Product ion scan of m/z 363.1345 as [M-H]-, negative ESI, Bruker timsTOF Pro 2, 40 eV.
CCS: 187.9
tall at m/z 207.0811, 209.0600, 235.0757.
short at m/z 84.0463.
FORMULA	C21H20N2O4
SMILES	c1ccc(C(=O)NCCCC(N)=O)c2oc(-c3ccccc3)c(C)c(=O)c12
